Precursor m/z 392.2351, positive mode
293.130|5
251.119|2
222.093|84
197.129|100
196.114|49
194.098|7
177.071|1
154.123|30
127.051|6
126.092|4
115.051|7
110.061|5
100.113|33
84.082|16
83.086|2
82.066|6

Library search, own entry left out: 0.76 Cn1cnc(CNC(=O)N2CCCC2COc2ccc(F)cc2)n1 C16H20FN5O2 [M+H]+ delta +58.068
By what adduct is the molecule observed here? [M+H]+
Which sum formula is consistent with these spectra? C21H30FN3O3
Which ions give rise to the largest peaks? 222.093 C12H13FNO2+; 197.129 C10H17N2O2+; 196.114 C11H15FNO+; 194.098 C11H13FNO+; 154.123 C9H16NO+; 115.051 C4H7N2O2+; 100.113 C6H14N+; 84.082 C5H10N+
Which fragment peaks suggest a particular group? 84.082 = tetrahydropyridinium (piperidine type)
In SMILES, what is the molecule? CC1CCCCN1C(=O)CCNC(=O)N1CCCC1COc1ccc(F)cc1
Best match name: 2-[(4-fluorophenoxy)methyl]-N-[3-(2-methylpiperidin-1-yl)-3-oxopropyl]pyrrolidine-1-carboxamide
Instrument: Bruker timsTOF Pro 2
Which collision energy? 40 eV
CCS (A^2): 196.1
